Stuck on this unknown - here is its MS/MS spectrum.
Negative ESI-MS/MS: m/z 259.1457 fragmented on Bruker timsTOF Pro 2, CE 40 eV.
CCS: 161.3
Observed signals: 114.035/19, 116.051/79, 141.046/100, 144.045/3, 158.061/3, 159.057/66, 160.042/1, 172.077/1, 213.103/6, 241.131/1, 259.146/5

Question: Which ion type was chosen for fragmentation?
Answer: [M-H]-
Question: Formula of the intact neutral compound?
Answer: C15H20N2O2
Question: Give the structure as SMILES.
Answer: c1c[nH]c2c(C(=O)NC(C)(CC)CCO)cccc12
